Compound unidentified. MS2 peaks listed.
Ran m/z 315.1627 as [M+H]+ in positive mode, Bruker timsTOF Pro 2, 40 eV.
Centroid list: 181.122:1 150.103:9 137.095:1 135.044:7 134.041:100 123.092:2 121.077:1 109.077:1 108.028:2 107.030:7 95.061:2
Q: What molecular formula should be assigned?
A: C17H19FN4O
Q: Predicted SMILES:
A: CCn1cc(C2CN(Cc3ccc(F)c(C#N)c3)CCO2)cn1
Q: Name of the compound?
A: 5-{[2-(1-ethyl-1H-pyrazol-4-yl)morpholin-4-yl]methyl}-2-fluorobenzonitrile
